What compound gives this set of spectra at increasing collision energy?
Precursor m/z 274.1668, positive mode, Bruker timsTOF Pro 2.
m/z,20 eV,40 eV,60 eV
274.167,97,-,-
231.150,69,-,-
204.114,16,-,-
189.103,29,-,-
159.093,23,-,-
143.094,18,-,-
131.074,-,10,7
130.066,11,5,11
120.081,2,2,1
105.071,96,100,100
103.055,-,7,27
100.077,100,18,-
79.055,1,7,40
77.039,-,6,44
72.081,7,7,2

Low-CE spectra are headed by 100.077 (C5H10NO+); high-CE spectra are headed by 105.071 (C8H9+).
adduct	[M+H]+
fragments	105.071 C8H9+; 103.055 C8H7+; 100.077 C5H10NO+; 79.055 C6H7+; 77.039 C6H5+
formula	C14H19N5O
smiles	Cc1ccc(Cc2nnn(CC(=O)NC(C)C)n2)cc1
